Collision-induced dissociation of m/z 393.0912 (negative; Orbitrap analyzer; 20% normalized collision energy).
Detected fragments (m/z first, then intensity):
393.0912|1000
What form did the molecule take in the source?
[M-H]-
Candidate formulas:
C21H18N2O4S (-0.6 ppm), C10H23FN4O7S2 (-1.9 ppm), C11H20Cl2N10S (+3.7 ppm), C22H19O5P (+3.7 ppm); 99 CHNOPSFCl formulas within 5 ppm
Suggest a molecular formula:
C21H18N2O4S
